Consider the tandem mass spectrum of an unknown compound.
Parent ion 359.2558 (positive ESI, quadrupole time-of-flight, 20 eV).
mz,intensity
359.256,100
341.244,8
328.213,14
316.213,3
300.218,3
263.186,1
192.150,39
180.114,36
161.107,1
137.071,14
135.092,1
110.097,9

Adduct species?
[M+H]+
Monoisotopic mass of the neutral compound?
358.2481
What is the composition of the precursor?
C19H31N6O+
Which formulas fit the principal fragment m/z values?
192.150 C11H18N3+, 180.114 C9H14N3O+, 137.071 C7H9N2O+
What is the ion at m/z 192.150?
C11H18N3+
Assign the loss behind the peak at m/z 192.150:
C8H13N3O
Formula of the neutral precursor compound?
C19H30N6O
Determine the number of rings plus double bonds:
8
Which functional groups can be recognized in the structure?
amide; tertiary amine; piperidine; pyrazole
Annotated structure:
CC(C)n1ccc(C(=O)N(C)CC2CCCN(C)C2c2ccnn2C)n1
